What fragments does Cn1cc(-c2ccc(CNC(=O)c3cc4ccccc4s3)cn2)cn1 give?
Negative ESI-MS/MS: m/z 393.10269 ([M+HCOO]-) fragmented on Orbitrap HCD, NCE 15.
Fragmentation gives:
- > 30 %: 347.09695 [C19H15N4OS-]
- 5–30 %: 44.99759	133.01132 [C8H5S-]	213.07736 [C11H9N4O-]
